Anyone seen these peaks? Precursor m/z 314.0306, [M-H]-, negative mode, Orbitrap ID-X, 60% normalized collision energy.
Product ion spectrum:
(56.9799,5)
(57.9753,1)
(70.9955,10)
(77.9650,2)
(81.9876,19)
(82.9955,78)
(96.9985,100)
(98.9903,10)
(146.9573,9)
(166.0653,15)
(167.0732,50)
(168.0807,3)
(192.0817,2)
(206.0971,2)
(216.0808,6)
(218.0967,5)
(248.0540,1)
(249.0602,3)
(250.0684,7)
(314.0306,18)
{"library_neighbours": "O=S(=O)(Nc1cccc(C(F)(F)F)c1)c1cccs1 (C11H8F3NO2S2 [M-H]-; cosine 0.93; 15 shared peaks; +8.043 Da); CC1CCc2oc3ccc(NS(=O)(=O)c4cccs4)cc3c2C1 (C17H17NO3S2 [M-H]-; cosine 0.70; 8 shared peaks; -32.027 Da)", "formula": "C16H13NO2S2", "smiles": "O=S(=O)(Nc1ccc(-c2ccccc2)cc1)c1cccs1"}
